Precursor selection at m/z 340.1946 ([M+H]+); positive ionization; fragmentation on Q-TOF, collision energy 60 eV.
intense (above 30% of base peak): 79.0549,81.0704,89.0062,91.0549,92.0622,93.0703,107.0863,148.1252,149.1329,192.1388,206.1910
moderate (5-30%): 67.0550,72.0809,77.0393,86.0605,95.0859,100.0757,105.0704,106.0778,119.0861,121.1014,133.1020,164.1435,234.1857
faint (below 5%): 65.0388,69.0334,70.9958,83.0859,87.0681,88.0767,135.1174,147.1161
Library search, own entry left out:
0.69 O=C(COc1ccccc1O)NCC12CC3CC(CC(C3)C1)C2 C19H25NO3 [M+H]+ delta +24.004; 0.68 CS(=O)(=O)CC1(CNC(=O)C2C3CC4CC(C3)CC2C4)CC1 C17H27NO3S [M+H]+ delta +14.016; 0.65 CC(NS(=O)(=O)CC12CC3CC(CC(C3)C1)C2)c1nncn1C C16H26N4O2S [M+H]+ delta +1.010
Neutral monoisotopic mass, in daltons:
339.1868
From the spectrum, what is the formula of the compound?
C18H29NO3S
Structure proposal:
CC(C)(C(=O)NCC1C2CC3CC(C2)CC1C3)S(=O)(=O)C1CC1
Putative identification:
N-[(adamantan-2-yl)methyl]-2-(cyclopropanesulfonyl)-2-methylpropanamide
